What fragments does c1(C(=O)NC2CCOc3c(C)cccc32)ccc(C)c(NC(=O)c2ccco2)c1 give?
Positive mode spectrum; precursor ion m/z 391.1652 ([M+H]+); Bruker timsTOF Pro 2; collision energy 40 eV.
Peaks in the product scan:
Peak	m/z	Abund	annotation
1	91.054	40	C7H7+
2	119.086	307	C9H11+
3	147.081	1000	C10H11O+
4	200.071	49	C12H10NO2+
5	202.087	45	C12H12NO2+
6	228.066	370	C13H10NO3+
CCS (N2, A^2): 201.3
